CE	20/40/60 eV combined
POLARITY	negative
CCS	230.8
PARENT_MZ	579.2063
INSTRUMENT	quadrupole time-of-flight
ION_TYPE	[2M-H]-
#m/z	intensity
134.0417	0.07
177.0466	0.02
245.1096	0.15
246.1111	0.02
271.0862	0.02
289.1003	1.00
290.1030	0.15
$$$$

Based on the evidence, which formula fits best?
C15H15FN2O3
Formula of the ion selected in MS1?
C30H29F2N4O6-
Major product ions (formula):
245.1096 C14H14FN2O-
Proposed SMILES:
O=C(O)C1CCN(C(=O)c2cc3c(F)cccc3[nH]2)CC1
What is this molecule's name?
1-(4-fluoro-1H-indole-2-carbonyl)piperidine-4-carboxylic acid
